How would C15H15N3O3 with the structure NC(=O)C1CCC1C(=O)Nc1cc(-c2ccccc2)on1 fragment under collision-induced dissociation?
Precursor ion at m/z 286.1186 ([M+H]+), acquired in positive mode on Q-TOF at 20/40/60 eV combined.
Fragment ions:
w [<5%]: 70.0653 [C4H8N+], 79.0545 [C6H7+], 132.0678 [C8H8N2+], 134.0605, 144.0445 [C9H6NO+], 146.0617 [C9H8NO+]
m [5-30%]: 77.0388 [C6H5+], 81.0336 [C5H5O+], 91.0545, 105.0338, 106.0656, 116.0499 [C8H6N+], 118.0654 [C8H8N+], 126.0554 [C6H8NO2+], 187.0511 [C10H7N2O2+], 286.1190 [C15H16N3O3+]
s [>30%]: 98.0604 [C5H8NO+], 161.0715 [C9H9N2O+], 241.0976 [C14H13N2O2+], 269.0927 [C15H13N2O3+]
CCS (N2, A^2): 165.3
